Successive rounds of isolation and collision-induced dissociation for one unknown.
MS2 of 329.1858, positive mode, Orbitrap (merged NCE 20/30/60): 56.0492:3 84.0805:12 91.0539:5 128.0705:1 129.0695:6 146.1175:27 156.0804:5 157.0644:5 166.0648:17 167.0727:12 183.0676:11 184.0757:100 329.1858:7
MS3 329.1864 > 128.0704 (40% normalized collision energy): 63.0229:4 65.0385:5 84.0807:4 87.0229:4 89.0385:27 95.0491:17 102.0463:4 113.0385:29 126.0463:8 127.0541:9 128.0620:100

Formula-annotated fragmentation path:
C19H25N2O3+ -(C13H15NO)-> C6H10NO2+
- Ion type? [M+H]+
- Elemental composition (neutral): C19H24N2O3
- Write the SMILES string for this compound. C1CC(OCCO)CCN1C(=O)c1c[nH]cc1Cc1ccccc1
